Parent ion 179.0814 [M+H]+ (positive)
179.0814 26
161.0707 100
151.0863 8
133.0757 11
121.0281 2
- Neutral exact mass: 178.0742
- Give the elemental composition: C9H10N2O2
- What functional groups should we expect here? carboxylic acid, pyridine
- Annotated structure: Nc1ncc2c(c1C(=O)O)CCC2
- Instrument: Orbitrap ID-X
- Which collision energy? NCE 30
